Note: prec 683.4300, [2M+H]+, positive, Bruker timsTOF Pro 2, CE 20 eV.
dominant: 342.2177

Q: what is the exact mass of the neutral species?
341.2103
Assigned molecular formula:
C20H27N3O2
Any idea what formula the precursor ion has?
C40H55N6O4+
